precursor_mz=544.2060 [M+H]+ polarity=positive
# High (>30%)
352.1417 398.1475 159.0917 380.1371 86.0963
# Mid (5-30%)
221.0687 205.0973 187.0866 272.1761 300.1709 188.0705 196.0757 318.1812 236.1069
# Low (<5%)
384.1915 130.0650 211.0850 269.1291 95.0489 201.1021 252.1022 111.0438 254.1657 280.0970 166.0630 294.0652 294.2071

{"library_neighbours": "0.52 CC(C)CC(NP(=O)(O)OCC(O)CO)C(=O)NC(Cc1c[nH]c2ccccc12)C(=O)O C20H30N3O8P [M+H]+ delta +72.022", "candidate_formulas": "C23H34N3O10P (+1.0 ppm), C27H31F5NO3P (+4.7 ppm), C18H40F2N3O7PS2 (-4.8 ppm); 222 CHNOPSFCl formulas within 5 ppm", "formula": "C23H34N3O10P", "class": "Carboxylic acids and derivatives / Amino acids, peptides, and analogues", "np_class": "Amino acids and Peptides > Small peptides > Dipeptides", "name": "phosphoramidon", "smiles": "OC1C(O)C(C)OC(OP(=O)(O)NC(CC(C)C)C(=O)NC(Cc2c[nH]c3ccccc23)C(=O)O)C1O", "main_family": "Streptomycetaceae", "instrument": "Orbitrap ID-X", "collision_energy": "NCE 20"}
